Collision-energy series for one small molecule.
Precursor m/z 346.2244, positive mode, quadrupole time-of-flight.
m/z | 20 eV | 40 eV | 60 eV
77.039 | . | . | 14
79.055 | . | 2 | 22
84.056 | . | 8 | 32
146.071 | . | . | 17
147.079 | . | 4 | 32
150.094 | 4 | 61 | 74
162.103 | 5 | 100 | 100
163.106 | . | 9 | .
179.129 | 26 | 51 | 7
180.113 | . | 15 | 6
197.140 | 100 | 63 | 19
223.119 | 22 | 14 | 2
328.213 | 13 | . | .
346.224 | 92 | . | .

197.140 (C9H17N4O+) is most intense at low collision energy but is overtaken by 162.103 (C9H12N3+) at high collision energy.
adduct	[M+H]+
fragments	328.213 C18H26N5O+, 223.119 C10H15N4O2+, 197.140 C9H17N4O+, 180.113 C9H14N3O+, 179.129 C9H15N4+, 162.103 C9H12N3+, 150.094 C9H12NO+, 146.071 C8H8N3+
formula	C18H27N5O2
smiles	CC(C)Cc1c[nH]c(C(=O)NCC2CC(c3nncn3C)CC2O)c1
